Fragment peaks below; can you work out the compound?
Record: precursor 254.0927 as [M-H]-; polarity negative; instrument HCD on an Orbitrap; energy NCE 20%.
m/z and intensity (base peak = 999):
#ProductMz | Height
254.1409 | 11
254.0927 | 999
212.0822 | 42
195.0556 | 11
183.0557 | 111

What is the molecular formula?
C14H13N3O2
Enter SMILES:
CC(=O)N1CC(C#N)C2(C1)C(=O)Nc1ccccc12
